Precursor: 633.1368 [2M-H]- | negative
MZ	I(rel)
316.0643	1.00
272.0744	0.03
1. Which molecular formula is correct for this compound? C16H15NO4S
2. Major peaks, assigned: 316.0643 C16H14NO4S-
3. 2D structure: c1cc(C2CC2C(=O)Nc2ccc(C(=O)O)c(OC)c2)cs1
4. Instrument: Bruker timsTOF Pro 2
5. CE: 20 eV
6. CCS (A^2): 264.2
